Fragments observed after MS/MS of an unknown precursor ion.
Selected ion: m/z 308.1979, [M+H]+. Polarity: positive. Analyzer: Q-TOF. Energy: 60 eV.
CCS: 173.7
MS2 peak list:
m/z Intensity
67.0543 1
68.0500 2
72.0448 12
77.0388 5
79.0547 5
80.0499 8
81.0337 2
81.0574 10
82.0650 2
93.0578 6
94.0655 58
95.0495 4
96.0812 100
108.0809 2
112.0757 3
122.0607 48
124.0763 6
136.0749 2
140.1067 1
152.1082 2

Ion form [M+H]+; neutral M computed as 308.1979 - 1.0073 = 307.1906.
15 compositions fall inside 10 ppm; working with C16H25N3O3 (+3.4 ppm; RDBE 6).
Fragments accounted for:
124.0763 C7H10NO+, loss of C9H16N2O2
122.0607 C7H8NO+, loss of C9H18N2O2
96.0812 C6H10N+, loss of C10H16N2O3
94.0655 C6H8N+, loss of C10H18N2O3
93.0578 C6H7N+, loss of C10H19N2O3
81.0574 C5H7N+, loss of C11H19N2O3
80.0499 C5H6N+, loss of C11H20N2O3
79.0547 C6H7+, loss of C10H19N3O3
72.0448 C3H6NO+, loss of C13H20N2O2
Conclusion: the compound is Cc1ccc(O)c(CN2CCCC(O)(CC(=O)N(C)C)C2)n1, formula C16H25N3O3.
